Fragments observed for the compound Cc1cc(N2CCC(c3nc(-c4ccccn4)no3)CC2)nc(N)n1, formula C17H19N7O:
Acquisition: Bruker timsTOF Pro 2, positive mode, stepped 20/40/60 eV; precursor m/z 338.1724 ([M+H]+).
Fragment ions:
67.0291	2
78.0338	3
108.0560	10
109.0644	6
120.0564	8
125.0825	2
137.0826	53
149.0828	3
163.0982	14
175.0987	3
189.1137	4
190.1216	7
191.1295	29
219.1245	16
338.1730	100
Ion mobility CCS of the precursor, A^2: 173.2
